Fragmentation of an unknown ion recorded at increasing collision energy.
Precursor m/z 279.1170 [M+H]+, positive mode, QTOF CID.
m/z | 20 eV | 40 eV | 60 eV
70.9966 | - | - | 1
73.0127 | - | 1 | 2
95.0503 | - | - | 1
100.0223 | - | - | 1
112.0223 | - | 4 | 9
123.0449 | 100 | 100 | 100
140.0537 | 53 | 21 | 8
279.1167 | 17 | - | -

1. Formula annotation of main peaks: 140.0537 C7H10NS+; 123.0449 C7H7O2+
2. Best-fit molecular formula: C14H18N2O2S
3. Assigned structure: CCC(NC(=O)c1c(C)coc1C)c1nc(C)cs1
